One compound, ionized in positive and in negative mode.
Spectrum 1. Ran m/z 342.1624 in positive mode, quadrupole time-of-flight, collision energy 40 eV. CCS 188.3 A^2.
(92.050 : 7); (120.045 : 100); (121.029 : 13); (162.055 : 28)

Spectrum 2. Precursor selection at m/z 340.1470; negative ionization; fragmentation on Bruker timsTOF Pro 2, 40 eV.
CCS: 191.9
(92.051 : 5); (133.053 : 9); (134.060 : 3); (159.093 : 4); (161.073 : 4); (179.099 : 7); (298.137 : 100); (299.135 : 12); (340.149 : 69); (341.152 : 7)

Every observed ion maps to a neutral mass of 341.1551 from 342.1624 as [M+H]+, 341.1543 from 340.1470 as [M-H]-.
Question: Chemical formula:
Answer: C19H20FN3O2
Question: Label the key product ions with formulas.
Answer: from the [M-H]- precursor, 298.137 C17H17FN3O-, 179.099 C10H12FN2-, 159.093 C10H11N2-, 133.053 C8H7NO-, 92.051 C6H6N-
Question: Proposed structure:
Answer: CC(=O)Nc1ccc(C(=O)N2CCN(c3ccccc3F)CC2)cc1
Question: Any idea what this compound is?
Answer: N-{4-[4-(2-fluorophenyl)piperazine-1-carbonyl]phenyl}acetamide
